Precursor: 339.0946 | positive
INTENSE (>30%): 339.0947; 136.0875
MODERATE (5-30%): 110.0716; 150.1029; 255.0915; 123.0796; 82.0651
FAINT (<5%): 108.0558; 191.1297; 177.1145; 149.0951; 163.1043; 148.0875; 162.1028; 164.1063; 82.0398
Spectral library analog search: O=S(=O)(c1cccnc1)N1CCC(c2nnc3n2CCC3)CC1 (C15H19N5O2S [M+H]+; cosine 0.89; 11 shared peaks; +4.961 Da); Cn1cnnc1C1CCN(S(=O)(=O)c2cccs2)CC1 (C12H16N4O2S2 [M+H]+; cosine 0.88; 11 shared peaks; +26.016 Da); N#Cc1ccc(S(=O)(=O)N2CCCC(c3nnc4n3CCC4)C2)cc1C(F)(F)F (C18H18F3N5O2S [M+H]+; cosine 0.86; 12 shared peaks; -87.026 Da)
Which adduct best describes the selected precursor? [M+H]+
Formula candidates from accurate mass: C14H18N4O2S2 (+0.6 ppm), C9H21F2N2O5PS (-1.1 ppm), C16H16ClF5 (+3.7 ppm), C11H11FN8O4 (-4.2 ppm), C8H21Cl2FN6OS (+4.3 ppm); 101 CHNOPSFCl formulas within 10 ppm
Which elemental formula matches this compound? C14H18N4O2S2
What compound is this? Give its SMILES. O=S(=O)(c1cccs1)N1CCC(c2nnc3n2CCC3)CC1
Instrument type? Bruker timsTOF Pro 2
CE: 20/40/60 eV combined
CCS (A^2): 173.8
